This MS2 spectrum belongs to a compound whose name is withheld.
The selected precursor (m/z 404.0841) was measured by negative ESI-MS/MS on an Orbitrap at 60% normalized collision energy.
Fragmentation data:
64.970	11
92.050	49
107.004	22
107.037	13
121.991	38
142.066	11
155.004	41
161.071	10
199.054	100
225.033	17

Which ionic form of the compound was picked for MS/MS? [M+Cl]-. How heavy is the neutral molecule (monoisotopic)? 369.1147. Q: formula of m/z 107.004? C2H5NO2S-. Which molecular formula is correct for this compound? C19H19N3O3S. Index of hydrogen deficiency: 12. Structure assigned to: N-ethyl-4-[(naphthalen-1-ylcarbamoyl)amino]benzenesulfonamide. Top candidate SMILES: c1cc(S(=O)(=O)NCC)ccc1NC(=O)Nc1cccc2ccccc12.
